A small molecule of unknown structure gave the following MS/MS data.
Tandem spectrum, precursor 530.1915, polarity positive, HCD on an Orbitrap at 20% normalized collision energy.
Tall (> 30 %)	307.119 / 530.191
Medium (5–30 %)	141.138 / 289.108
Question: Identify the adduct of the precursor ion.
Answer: [M+H]+
Question: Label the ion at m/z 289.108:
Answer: C17H13N4O+
Question: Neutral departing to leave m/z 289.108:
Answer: C11H10F3N3
Question: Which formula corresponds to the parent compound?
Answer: C28H22F3N7O
Question: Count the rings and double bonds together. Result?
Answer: 20
Question: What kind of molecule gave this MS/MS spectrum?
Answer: Benzene and substituted derivatives / Anilides
Question: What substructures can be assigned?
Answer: amide; aniline nitrogen; benzene ring; pyridine; imidazole; pyrimidine; trifluoromethyl
Question: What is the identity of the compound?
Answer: Nilotinib
Question: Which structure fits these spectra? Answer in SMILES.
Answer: Cc1cn(-c2cc(NC(=O)c3ccc(C)c(Nc4nccc(-c5cccnc5)n4)c3)cc(C(F)(F)F)c2)cn1
